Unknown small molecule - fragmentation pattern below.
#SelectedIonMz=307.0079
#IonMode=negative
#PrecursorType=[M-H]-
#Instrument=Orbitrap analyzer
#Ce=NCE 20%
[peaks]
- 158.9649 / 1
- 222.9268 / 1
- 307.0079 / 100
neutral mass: 308.0153
precursor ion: C11H13Cl2N2O2S-
formula: C11H14Cl2N2O2S
smiles: c1(Cl)ccc(NS(=O)(=O)N2CCCCC2)cc1Cl
